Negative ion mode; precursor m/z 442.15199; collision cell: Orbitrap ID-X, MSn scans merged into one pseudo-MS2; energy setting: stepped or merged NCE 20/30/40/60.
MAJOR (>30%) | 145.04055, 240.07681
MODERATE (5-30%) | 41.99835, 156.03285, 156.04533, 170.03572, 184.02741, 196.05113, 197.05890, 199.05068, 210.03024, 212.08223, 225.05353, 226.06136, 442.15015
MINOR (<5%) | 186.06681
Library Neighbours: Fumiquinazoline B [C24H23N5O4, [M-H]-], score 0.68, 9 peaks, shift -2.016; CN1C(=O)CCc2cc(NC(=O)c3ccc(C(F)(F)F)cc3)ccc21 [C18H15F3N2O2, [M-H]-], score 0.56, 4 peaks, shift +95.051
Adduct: [M-H]-
Formula: C24H21N5O4
Precursor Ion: C24H20N5O4-
Diagnostic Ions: 41.99835 = cyanate
Class: Benzodiazines
Smiles: CC1C(=O)N2c3ccccc3C3(O)CC4C(=O)NC(C)(c5nc6ccccc6c(=O)n54)N1C23
Name: BRD-K35234321-001-01-9
Reported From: Aspergillus fumigatus
